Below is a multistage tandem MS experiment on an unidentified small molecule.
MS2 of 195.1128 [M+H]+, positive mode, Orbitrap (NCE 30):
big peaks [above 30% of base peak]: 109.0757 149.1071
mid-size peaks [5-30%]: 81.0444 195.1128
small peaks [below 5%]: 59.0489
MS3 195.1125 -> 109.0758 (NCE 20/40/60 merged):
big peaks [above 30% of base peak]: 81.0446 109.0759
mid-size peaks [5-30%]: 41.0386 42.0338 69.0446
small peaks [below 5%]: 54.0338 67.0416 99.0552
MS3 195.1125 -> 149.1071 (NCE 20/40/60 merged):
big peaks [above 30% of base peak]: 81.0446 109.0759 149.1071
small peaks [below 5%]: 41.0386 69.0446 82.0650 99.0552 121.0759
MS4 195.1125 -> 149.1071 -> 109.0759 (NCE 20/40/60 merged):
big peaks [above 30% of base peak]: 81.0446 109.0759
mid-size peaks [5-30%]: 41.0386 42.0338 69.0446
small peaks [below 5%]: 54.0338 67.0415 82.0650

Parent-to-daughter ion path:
C10H15N2O2+ -(C4H6O2)-> C6H9N2+
C10H15N2O2+ -(CH2O2)-> C9H13N2+ -(C3H4)-> C6H9N2+
Question: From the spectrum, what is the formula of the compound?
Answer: C10H14N2O2
Question: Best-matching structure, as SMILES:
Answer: CC(C)(C(=O)O)n1ccc(C2CC2)n1
